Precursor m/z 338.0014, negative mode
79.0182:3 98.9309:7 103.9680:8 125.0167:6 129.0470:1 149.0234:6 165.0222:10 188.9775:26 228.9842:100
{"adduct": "[M-H]-", "formula": "C13H10ClN3O4S", "precursor_ion": "C13H9ClN3O4S-", "smiles": "Cc1ccc(Cl)c(S(=O)(=O)Nc2nnc(-c3ccco3)o2)c1", "name": "2-chloro-N-[5-(furan-2-yl)-1,3,4-oxadiazol-2-yl]-5-methylbenzene-1-sulfonamide", "instrument": "Bruker timsTOF Pro 2", "collision_energy": "40 eV", "ccs": "173.7"}
